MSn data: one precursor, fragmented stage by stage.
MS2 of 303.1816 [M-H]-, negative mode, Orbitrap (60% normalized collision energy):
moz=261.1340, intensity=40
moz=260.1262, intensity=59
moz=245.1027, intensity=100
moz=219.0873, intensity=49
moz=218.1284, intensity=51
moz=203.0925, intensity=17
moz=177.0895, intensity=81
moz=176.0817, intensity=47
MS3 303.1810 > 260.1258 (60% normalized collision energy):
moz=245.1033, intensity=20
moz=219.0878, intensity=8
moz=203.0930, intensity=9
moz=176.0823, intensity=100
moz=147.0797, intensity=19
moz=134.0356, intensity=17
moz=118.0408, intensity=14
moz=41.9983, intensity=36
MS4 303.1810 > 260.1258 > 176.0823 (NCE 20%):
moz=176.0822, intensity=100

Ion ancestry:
C16H23N4O2- -(C3H7)-> C13H16N4O2-
formula: C16H24N4O2
smiles: CCCn1c(=O)c2[nH]c(C3CCCC3)nc2n(CCC)c1=O
